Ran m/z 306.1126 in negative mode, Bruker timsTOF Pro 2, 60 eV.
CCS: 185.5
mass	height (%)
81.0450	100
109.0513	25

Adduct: [M-H]-. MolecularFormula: C14H18ClN5O. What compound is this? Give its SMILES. CC(Cc1ccccc1Cl)C(=O)NC(C)(C)c1nn[nH]n1.
